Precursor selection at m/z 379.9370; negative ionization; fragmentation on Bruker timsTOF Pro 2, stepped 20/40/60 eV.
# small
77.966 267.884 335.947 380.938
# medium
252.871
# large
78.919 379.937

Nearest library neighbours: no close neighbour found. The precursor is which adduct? [M-H]-. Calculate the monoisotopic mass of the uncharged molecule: 380.9437. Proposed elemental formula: C12H13BrClNO4S. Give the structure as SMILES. O=S(=O)(c1cccc(Cl)c1Br)N1CCC(C(=O)O)CC1.
